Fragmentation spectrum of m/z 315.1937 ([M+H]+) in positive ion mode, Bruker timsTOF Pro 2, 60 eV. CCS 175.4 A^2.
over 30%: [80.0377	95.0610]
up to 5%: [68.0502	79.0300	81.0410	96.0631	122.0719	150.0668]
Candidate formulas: C16H22N6O (+2.9 ppm), C11H22F4N6 (+7.1 ppm), C15H26N2O5 (+7.2 ppm); 23 CHNOPSFCl formulas within 10 ppm
What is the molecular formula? C16H22N6O
Which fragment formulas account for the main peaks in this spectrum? 122.0719 C6H8N3+; 95.0610 C5H7N2+; 80.0377 C4H4N2+
Canonical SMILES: CN(C)c1cnc(C(=O)N2CCCCC2c2cnn(C)c2)cn1
